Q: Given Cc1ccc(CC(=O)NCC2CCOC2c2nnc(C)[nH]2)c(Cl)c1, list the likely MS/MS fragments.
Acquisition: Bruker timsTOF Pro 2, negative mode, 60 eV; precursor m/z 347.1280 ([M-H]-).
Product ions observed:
m=95.0488;h=0.23 m=96.0566;h=0.93 m=121.0662;h=0.05 m=122.0725;h=1.00 m=135.0809;h=0.39 m=136.0887;h=0.04 m=139.0327;h=0.03 m=151.1004;h=0.17 m=181.1037;h=0.17 m=181.1100;h=0.89
